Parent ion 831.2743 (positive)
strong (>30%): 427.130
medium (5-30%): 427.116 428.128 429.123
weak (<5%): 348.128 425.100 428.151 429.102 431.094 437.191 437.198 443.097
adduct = [2M+Na]+
formula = C20H24N2O5S
fragments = 427.130 C20H24N2NaO5S+
rdbe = 10
instrument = Bruker timsTOF Pro 2
collision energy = 20/40/60 eV combined
